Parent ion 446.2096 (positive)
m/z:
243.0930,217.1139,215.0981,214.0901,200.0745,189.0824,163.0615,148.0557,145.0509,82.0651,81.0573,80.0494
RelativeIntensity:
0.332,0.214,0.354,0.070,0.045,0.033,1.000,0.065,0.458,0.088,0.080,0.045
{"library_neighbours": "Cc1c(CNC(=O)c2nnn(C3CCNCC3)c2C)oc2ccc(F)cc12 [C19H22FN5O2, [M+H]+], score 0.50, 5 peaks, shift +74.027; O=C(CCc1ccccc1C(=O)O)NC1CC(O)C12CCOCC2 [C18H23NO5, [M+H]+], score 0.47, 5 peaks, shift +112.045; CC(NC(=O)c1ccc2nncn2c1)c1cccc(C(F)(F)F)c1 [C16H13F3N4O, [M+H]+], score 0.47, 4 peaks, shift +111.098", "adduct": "[M+H]+", "candidate_formulas": "C20H29F2N3O6 (-0.3 ppm), C24H24FN7O (-0.7 ppm), C15H35N5O6S2 (-1.2 ppm), C21H33F2N3OS2 (-2.2 ppm), C16H37ClN5O3PS (-4.5 ppm); 71 CHNOPSFCl formulas within 5 ppm", "formula": "C24H24FN7O", "rdbe": "16", "class": "Azoles / Imidazoles", "groups": "amide, benzene ring, pyridine, imidazole, aryl fluoride", "name": "Selonsertib", "smiles": "c1c(C)c(-n2cnc(C3CC3)c2)cc(C(=O)Nc2cccc(-c3nncn3C(C)C)n2)c1F", "instrument": "Orbitrap ID-X", "collision_energy": "NCE 60%"}
